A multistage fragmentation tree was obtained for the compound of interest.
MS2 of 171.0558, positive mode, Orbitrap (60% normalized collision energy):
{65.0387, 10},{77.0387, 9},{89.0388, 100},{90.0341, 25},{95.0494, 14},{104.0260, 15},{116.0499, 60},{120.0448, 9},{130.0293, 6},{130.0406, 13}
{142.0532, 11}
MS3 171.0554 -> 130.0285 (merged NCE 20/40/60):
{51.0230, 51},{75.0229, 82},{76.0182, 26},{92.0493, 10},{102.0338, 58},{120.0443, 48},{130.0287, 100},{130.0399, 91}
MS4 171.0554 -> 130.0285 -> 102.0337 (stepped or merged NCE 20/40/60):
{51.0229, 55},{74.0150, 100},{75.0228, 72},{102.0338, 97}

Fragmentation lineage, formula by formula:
C10H7N2O+ -(C2H3N)-> C8H4NO+ -(CO)-> C7H4N+
Q: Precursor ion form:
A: [M+H-H2O]+
Q: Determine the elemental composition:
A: C10H8N2O2
Q: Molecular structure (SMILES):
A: O=C(O)c1ccccc1-n1cccn1
Q: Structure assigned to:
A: 2-(1H-pyrazol-1-yl)benzoic acid
